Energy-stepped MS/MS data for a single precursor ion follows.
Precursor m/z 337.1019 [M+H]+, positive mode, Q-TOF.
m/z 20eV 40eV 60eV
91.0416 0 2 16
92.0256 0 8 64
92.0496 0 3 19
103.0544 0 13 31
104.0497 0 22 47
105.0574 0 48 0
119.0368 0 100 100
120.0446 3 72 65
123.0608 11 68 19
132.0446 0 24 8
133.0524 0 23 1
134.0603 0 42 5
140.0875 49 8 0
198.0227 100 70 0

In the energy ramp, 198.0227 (C8H8NO3S+) starts as the base peak and 119.0368 (C7H5NO+) ends as it.
What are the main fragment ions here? 198.0227 C8H8NO3S+, 140.0875 C8H11FN+, 134.0603 C8H8NO+, 133.0524 C8H7NO+, 132.0446 C8H6NO+, 123.0608 C8H8F+, 120.0446 C7H6NO+, 119.0368 C7H5NO+. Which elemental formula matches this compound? C16H17FN2O3S. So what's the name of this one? N-[2-(3-fluorophenyl)ethyl]-2-methanesulfonamidobenzamide. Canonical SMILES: CS(=O)(=O)Nc1ccccc1C(=O)NCCc1cccc(F)c1.
